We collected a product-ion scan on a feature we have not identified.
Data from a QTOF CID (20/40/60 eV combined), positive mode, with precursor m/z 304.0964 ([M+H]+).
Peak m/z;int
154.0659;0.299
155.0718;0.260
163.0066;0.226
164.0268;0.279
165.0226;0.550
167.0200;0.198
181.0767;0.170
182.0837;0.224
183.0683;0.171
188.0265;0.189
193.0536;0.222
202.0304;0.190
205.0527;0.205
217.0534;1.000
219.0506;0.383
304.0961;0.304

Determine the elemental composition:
C14H14ClN5O
Translate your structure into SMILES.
N#Cc1ccc(Cl)cc1N1CCC(O)(Cn2ccnn2)C1
Compound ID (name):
4-chloro-2-{3-hydroxy-3-[(1H-1,2,3-triazol-1-yl)methyl]pyrrolidin-1-yl}benzonitrile
